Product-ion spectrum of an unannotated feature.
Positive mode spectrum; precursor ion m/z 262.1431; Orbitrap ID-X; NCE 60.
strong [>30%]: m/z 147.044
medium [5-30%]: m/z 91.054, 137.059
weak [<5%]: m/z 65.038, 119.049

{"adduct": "[M+H]+", "formula": "C15H19NO3", "smiles": "C(=O)(c1ccc2c(c1)CCO2)N1CCCC(C)(O)C1"}
